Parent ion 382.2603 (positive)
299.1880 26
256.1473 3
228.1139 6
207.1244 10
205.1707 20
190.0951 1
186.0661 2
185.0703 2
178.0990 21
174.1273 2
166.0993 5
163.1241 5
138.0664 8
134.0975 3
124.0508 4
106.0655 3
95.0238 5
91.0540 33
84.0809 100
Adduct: [M+H]+
Neutral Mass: 381.2529
Formula: C22H31N5O
Rdbe: 10
Smiles: C1(n2ccc(C(=O)N3CCC(C)N(Cc4ccccc4)CC3)n2)CCCNC1
Instrument: Bruker timsTOF Pro 2
Collision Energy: 40 eV
Ccs: 187.6
